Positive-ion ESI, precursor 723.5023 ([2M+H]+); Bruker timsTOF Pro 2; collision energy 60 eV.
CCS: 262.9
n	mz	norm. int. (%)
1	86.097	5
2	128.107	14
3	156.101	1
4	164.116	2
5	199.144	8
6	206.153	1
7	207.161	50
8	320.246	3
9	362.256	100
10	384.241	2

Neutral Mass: 361.2478
Formula: C19H31N5O2
Fragments: 362.256 C19H32N5O2+; 207.161 C11H19N4+; 199.144 C10H19N2O2+; 128.107 C7H14NO+; 86.097 C5H12N+
Smiles: CCC(C)C(NC(C)=O)C(=O)N1CCn2c(C3CCCC3)nnc2C1C
